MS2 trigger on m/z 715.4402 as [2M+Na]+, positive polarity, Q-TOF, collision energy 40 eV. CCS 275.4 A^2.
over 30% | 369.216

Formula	C20H30N2O3
Precursor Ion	C40H60N4NaO6+
